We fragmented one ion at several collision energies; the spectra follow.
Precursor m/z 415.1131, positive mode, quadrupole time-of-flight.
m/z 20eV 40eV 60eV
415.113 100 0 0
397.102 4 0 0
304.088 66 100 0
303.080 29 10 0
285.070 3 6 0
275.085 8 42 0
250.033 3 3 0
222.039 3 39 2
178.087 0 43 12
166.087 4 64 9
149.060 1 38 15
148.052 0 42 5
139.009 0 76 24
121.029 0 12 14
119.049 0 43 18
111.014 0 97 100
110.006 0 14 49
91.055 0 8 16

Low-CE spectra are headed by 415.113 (C21H20FN2O4S+); high-CE spectra are headed by 111.014 (C5H5NS+).
ADDUCT	[M+H]+
FRAGMENTS	304.088 C15H16N2O3S+, 303.080 C15H15N2O3S+, 275.085 C14H15N2O2S+, 222.039 C11H9FNOS+, 178.087 C10H12NO2+, 166.087 C9H12NO2+, 149.060 C9H9O2+, 148.052 C9H8O2+
FORMULA	C21H19FN2O4S
SMILES	O=C(Cc1csc(COc2ccc(F)cc2)n1)NCC1COc2ccccc2O1
NAME	N-[(2,3-dihydro-1,4-benzodioxin-2-yl)methyl]-2-{2-[(4-fluorophenoxy)methyl]-1,3-thiazol-4-yl}acetamide
